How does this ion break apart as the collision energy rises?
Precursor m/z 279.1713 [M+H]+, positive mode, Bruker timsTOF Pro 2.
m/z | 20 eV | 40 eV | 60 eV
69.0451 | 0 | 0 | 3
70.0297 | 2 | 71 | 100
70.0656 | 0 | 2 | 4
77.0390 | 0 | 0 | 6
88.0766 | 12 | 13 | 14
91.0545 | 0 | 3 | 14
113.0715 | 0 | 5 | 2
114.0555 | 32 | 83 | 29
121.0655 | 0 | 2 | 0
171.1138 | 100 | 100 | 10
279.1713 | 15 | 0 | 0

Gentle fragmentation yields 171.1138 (C8H15N2O2+) as the main ion, while stronger fragmentation makes 70.0297 (C3H4NO+) the main ion.
Fragments: 171.1138 C8H15N2O2+; 114.0555 C5H8NO2+; 91.0545 C7H7+; 88.0766 C4H10NO+; 70.0297 C3H4NO+
Formula: C15H22N2O3
Smiles: Cc1cccc(OCC(C)NC(=O)N2CCOCC2)c1
